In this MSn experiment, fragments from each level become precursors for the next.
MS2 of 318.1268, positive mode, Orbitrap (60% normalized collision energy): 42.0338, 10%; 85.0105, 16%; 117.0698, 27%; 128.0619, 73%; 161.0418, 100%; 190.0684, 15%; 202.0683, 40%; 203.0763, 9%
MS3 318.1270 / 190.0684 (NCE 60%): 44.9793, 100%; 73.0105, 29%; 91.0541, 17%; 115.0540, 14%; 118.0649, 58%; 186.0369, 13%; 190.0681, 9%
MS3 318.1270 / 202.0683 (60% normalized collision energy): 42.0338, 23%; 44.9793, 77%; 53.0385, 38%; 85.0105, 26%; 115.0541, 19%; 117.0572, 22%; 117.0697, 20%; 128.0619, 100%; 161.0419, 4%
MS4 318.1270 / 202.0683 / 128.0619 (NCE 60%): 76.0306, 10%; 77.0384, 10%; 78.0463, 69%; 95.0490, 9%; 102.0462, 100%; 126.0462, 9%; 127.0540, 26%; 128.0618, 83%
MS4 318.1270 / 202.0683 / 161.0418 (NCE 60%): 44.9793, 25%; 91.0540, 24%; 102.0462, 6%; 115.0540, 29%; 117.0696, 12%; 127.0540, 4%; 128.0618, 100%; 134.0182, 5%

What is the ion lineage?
C16H20N3O2S+, minus C5H8N2O2 gives C11H12NS+
C16H20N3O2S+, minus C4H8N2O2 gives C12H12NS+, minus C2H3N gives C10H9S+
1. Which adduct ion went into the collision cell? [M+H]+
2. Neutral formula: C16H19N3O2S
3. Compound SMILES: CC(=O)NCC(=O)NCc1sc(-c2ccccc2C)nc1C
